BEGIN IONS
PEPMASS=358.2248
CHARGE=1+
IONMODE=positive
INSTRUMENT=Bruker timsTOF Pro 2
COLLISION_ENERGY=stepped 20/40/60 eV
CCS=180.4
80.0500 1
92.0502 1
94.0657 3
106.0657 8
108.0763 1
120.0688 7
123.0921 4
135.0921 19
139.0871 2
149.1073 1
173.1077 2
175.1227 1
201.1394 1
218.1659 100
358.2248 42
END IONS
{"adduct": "[M+H]+", "formula": "C19H27N5O2", "rdbe": "9", "smiles": "CN(C)c1cc(CN2CCCCC2c2nnc(C3CCCO3)o2)ccn1"}
